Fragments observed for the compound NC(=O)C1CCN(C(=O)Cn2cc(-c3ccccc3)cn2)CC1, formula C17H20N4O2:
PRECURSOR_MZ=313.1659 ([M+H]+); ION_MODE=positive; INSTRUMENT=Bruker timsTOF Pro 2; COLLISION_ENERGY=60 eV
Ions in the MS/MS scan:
- mz=77.040; rel_int=20; id=C6H5+
- mz=82.065; rel_int=10; id=C5H8N+
- mz=84.081; rel_int=3; id=C5H10N+
- mz=96.081; rel_int=4; id=C6H10N+
- mz=98.060; rel_int=4; id=C5H8NO+
- mz=102.047; rel_int=5
- mz=103.055; rel_int=100
- mz=112.076; rel_int=3; id=C6H10NO+
- mz=117.058; rel_int=6
- mz=127.055; rel_int=9
- mz=128.050; rel_int=3; id=C9H6N+
- mz=128.063; rel_int=19
- mz=130.066; rel_int=83
- mz=140.051; rel_int=5; id=C10H6N+
- mz=156.069; rel_int=4; id=C10H8N2+
- mz=157.077; rel_int=68; id=C10H9N2+
CCS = 175.4
